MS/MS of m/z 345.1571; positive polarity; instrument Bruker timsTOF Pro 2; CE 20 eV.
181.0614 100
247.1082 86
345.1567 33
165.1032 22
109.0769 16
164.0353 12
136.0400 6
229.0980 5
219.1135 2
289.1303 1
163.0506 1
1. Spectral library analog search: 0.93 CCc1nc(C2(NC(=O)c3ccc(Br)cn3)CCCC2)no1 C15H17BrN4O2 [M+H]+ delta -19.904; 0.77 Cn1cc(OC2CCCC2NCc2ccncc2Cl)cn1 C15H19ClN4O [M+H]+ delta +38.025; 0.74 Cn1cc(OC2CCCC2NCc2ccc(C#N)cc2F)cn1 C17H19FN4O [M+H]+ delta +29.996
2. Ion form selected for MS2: [M+H]+
3. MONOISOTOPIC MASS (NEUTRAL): 344.1485
4. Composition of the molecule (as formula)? C17H20N4O4
5. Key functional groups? carboxylic acid, amide, pyridine
6. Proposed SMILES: CCc1nc(C2(NC(=O)c3ccc(C(=O)O)c(C)n3)CCCC2)no1
